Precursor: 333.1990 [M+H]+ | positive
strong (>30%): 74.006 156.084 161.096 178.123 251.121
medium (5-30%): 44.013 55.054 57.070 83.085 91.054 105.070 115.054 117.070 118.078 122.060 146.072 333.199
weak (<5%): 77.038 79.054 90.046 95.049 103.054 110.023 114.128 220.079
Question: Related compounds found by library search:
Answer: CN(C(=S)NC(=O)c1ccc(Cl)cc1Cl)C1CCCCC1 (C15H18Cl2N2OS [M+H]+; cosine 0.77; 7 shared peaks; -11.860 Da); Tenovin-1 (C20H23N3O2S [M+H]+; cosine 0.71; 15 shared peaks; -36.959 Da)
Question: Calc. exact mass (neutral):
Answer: 332.1922
Question: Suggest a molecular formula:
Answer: C19H28N2OS
Question: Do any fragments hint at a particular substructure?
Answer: 57.070 = butyl cation
Question: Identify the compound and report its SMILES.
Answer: CN(C(=S)NC(=O)c1ccc(C(C)(C)C)cc1)C1CCCCC1
Question: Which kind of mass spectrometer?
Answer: Orbitrap ID-X, MSn scans merged into one pseudo-MS2
Question: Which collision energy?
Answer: merged NCE 20/30/40/60
